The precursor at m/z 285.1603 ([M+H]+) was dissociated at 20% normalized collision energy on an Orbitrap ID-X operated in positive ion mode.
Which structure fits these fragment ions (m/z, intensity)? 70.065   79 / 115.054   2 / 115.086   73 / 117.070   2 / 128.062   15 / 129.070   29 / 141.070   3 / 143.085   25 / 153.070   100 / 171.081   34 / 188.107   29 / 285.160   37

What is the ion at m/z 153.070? C12H9+
Which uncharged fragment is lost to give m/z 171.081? C5H10N2O
Any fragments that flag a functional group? 70.065 = pyrrolinium (proline/pyrrolidine immonium)
What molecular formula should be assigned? C17H20N2O2
Q: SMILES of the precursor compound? C#CCOC1Cc2ccccc2C1NC(=O)C1CCCN1
